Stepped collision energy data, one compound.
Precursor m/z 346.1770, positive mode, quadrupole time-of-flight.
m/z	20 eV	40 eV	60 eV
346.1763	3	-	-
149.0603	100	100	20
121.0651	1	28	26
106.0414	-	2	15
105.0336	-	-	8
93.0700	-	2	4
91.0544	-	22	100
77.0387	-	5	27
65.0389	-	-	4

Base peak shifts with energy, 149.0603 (C9H9O2+) first, then 91.0544 (C7H7+) at the top of the ramp.
Q: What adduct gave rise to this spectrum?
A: [M+H]+
Q: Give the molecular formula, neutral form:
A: C18H23N3O4
Q: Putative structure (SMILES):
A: COc1cc(C(=O)N2CCOCC2c2noc(C(C)C)n2)ccc1C
